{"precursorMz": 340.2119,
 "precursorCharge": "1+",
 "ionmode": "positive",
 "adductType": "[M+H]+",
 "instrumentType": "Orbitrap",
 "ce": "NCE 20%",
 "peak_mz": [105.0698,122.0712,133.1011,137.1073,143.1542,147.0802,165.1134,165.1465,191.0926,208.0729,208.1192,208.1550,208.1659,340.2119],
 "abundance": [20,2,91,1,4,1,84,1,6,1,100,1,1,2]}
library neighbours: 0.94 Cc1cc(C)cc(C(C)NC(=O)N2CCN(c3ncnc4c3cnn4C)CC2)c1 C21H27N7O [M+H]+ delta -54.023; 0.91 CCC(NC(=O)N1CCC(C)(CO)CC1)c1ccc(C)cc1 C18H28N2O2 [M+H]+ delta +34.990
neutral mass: 339.2059
formula: C19H25N5O
fragments: 208.1192 C9H14N5O+, 165.1134 C8H13N4+, 133.1011 C10H13+
groups: urea; benzene ring; piperazine
smiles: CCC(NC(=O)N1CCN(c2cccnn2)CC1)c1ccc(C)cc1
